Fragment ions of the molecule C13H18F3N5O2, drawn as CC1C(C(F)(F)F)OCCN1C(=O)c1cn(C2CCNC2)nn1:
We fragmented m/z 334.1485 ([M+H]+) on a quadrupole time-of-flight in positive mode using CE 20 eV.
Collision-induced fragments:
#m/z,I,Annotation
68.050,0.07,C4H6N+
70.066,0.71,C4H8N+
81.046,0.02,
97.077,0.02,
109.040,1.00,
137.071,0.91,
170.079,0.42,C6H11F3NO+
209.090,0.07,
210.074,0.03,
237.086,0.06,
239.101,0.03,
261.122,0.02,
278.112,0.05,
289.117,0.02,
306.143,0.05,
334.150,0.69,C13H19F3N5O2+
